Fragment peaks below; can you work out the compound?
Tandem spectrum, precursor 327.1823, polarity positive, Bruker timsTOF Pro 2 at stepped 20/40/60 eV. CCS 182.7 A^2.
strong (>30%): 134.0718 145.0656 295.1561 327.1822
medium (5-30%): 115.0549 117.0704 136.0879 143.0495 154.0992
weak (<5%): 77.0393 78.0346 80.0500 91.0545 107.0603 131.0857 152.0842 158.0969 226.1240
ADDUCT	[M+H]+
NEUTRAL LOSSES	CH4O (methanol) to 295.1561
FORMULA	C18H22N4O2
SMILES	COCc1nc2n(n1)CC(NC(=O)c1cccc3c1CCC3)CC2
